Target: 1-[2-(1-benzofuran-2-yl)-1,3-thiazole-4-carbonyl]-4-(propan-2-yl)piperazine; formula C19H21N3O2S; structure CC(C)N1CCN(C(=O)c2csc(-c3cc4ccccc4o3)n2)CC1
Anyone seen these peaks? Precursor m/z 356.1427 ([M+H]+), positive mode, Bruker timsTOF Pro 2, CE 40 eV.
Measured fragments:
> 30 % at m/z 227.0280 228.0119 271.0539.
5–30 % at m/z 156.0452 200.0168 297.0693.
CCS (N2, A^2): 184.8
